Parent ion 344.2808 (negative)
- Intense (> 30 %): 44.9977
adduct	[M+HCOO]-
candidate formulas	C18H37NO2 (+0.6 ppm)
formula	C18H37NO2
class	Organic acids and derivatives > Carboximidic acids and derivatives > Carboximidic acids
np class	Fatty acids / Fatty amides
name	Palmitoylethanolamide
smiles	CCCCCCCCCCCCCCCC(=O)NCCO
reported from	Caenorhabditis elegans
instrument	Orbitrap ID-X
collision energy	NCE 60%
